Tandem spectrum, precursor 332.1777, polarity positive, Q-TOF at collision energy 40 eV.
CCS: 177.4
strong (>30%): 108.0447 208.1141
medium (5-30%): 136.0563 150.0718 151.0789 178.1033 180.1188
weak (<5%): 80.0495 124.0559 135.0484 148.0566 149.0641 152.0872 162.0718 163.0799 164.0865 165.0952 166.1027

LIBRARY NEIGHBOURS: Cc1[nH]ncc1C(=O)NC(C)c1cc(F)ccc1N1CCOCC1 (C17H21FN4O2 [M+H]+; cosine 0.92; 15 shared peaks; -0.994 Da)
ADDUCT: [M+H]+
CANDIDATE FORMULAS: C15H23F2N3O3 (-1.0 ppm), C18H22FN3O2 (+2.5 ppm), C16H27FNO3P (-2.5 ppm), C12H24F3N3O4 (-4.4 ppm), C10H27ClFN7S (-5.1 ppm); 38 CHNOPSFCl formulas within 10 ppm
FORMULA: C18H22FN3O2
SMILES: Cc1[nH]ccc1C(=O)NC(C)c1cc(F)ccc1N1CCOCC1
NAME: N-{1-[5-fluoro-2-(morpholin-4-yl)phenyl]ethyl}-2-methyl-1H-pyrrole-3-carboxamide
